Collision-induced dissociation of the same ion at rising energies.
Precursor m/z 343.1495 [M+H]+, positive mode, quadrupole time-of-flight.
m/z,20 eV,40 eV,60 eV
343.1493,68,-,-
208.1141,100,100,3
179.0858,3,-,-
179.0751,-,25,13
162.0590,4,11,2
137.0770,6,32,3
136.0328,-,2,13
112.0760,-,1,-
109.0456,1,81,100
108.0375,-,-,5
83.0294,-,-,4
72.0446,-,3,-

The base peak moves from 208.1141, C12H15FNO+, at the lowest energy to 109.0456, C7H6F+, at the highest.
formula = C16H23FN2O3S
smiles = CCC(C(=O)NCCN1CCS(=O)(=O)CC1)c1ccc(F)cc1
